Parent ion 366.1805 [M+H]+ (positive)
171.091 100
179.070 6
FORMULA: C21H23N3O3
FRAGMENTS: 179.070 C10H11O3+; 171.091 C11H11N2+
RDBE: 12
SMILES: COC(=O)c1cc(CNC(C)c2ncc(-c3ccccc3)[nH]2)ccc1OC
INSTRUMENT: Orbitrap ID-X
COLLISION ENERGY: NCE 20%
